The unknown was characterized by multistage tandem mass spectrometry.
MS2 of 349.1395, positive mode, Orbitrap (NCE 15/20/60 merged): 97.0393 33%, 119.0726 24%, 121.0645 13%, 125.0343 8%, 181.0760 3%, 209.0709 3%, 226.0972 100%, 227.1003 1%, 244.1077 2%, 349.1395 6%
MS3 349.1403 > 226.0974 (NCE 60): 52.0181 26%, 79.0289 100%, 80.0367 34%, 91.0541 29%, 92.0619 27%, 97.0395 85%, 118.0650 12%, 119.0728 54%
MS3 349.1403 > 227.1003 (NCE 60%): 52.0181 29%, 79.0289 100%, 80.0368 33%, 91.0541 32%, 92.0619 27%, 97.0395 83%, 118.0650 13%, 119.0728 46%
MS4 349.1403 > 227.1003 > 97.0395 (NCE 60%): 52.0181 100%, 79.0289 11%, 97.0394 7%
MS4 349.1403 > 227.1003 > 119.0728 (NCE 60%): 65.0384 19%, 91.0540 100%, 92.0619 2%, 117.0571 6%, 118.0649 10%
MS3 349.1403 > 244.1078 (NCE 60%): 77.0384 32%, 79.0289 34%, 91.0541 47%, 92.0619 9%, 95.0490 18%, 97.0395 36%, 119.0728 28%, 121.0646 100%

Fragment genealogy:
C18H17N6O2+ -(C5H5N3O)-> C13H12N3O+
- Which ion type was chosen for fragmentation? [M+H]+
- Provide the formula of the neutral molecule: C18H16N6O2
- Write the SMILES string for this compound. O=C(NCc1cccc(CNC(=O)c2cnccn2)c1)c1cnccn1
